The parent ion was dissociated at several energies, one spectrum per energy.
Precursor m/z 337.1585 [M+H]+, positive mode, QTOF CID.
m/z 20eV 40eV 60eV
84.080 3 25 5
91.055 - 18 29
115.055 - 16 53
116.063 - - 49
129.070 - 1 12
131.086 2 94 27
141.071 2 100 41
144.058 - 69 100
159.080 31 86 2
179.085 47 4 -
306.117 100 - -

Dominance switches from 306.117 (C16H20NO3S+) to 144.058 (C10H8O+) across the collision energy range.
Q: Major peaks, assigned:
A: 306.117 C16H20NO3S+, 159.080 C11H11O+, 144.058 C10H8O+, 141.071 C11H9+, 131.086 C10H11+, 129.070 C10H9+, 116.063 C9H8+, 115.055 C9H7+
Q: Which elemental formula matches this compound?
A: C17H24N2O3S
Q: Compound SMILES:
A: CNS(=O)(=O)CC1CCCN1C(=O)C1CC1c1ccccc1C
